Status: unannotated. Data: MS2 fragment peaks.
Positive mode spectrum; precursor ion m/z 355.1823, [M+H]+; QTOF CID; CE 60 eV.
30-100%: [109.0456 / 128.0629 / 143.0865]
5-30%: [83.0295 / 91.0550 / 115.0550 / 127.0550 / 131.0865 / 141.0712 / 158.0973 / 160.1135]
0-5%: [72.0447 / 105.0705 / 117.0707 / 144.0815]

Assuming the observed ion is [M+H]+, M is 355.1823 - 1.0073 = 354.1750 Da.
formula_candidates=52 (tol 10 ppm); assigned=C21H23FN2O2; error=+1.9 ppm; rdbe=11
Key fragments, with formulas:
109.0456 C7H6F+, loss of C14H18N2O2; fluorobenzyl
72.0447 C3H6NO+, loss of C18H18FNO
These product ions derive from CC(=O)N1CCC(C(=O)NCc2ccc(F)cc2)(c2ccccc2)CC1, molecular formula C21H23FN2O2.
